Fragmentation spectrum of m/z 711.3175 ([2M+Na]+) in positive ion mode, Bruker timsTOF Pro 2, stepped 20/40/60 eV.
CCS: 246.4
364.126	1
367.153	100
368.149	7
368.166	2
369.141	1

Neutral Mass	344.1637
Formula	C21H20N4O
Precursor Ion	C42H40N8NaO2+
Fragments	367.153 C21H20N4NaO+
